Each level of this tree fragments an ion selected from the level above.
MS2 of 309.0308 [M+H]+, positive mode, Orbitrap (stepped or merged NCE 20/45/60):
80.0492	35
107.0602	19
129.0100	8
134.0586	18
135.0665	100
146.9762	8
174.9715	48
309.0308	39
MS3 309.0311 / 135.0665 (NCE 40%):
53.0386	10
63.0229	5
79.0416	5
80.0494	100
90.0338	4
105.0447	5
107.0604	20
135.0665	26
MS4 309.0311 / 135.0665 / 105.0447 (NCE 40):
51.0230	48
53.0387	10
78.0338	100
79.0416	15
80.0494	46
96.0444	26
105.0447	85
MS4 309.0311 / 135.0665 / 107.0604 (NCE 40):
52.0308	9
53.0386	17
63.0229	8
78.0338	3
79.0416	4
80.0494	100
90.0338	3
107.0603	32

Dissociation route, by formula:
C13H11Cl2N4O+, minus C7H4Cl2O gives C6H7N4+, minus H2N2 gives C6H5N2+
C13H11Cl2N4O+, minus C7H4Cl2O gives C6H7N4+, minus N2 gives C6H7N2+
{"formula": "C13H10Cl2N4O", "smiles": "Oc1c(Cl)cc(Cl)cc1CNc1ccc2n[nH]nc2c1"}
